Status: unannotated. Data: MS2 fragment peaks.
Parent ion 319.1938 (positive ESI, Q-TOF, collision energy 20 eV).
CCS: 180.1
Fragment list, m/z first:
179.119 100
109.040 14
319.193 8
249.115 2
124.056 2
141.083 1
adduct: [M+H]+
formula: C17H23FN4O
smiles: CCC(CC)n1ncc(C(=O)NC(C)c2ccc(F)cn2)c1C
